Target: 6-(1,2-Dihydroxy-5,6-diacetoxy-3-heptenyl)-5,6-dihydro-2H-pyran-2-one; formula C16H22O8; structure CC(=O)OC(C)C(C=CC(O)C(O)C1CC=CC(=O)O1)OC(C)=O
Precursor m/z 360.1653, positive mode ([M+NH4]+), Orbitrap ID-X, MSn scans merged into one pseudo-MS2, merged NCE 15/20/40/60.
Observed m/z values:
# Intense [30-100%]
67.0541, 95.0491, 109.0648, 205.0862, 223.0969, 283.1179
# Moderate [5-30%]
95.0127, 97.0648
